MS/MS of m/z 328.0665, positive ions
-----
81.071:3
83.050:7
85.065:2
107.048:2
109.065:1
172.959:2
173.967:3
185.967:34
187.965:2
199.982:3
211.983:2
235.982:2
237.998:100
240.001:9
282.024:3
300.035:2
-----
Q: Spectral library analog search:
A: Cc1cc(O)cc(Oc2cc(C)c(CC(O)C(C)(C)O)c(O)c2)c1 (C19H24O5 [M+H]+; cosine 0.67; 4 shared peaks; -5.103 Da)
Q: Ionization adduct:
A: [M+H]+
Q: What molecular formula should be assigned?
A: C13H18BrN3O2
Q: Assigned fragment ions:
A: 237.998 C9H9BrN3+; 185.967 C5H5BrN3+; 83.050 C5H7O+
Q: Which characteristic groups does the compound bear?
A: ester; piperidine; pyrimidine; aryl bromide
Q: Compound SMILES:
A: CCOC(=O)CC1CCN(c2ncc(Br)cn2)CC1
Q: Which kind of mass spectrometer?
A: Bruker timsTOF Pro 2
Q: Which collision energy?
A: 40 eV
Q: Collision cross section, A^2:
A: 171.5
